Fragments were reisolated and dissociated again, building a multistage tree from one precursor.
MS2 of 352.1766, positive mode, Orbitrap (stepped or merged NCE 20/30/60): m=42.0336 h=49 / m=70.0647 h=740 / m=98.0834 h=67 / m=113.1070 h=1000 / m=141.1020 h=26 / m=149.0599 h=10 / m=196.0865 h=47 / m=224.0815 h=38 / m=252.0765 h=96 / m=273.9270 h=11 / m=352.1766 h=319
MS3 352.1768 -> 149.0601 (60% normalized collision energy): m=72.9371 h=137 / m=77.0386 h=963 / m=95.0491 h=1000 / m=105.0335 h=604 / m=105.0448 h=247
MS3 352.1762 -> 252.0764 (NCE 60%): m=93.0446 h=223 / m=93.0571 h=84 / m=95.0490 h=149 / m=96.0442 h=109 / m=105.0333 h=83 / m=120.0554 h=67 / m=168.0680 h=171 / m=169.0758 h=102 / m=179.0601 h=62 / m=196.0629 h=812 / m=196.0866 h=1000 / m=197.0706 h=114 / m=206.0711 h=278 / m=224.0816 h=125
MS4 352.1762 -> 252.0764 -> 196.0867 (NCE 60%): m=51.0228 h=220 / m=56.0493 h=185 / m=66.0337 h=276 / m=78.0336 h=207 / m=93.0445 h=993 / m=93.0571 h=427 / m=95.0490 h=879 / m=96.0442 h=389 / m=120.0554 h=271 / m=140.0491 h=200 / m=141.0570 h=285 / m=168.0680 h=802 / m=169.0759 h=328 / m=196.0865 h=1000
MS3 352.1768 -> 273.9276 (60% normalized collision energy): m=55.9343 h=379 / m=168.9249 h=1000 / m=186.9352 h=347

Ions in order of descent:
C19H22N5O2+ -(C5H12N2)-> C14H10N3O2+ -(C2O2)-> C12H10N3+
Which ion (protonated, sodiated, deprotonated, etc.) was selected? [M+H]+
What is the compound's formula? C19H21N5O2
Name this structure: pirenzepine
Tentative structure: CN1CCN(CC(=O)N2c3ccccc3C(=O)Nc3cccnc32)CC1
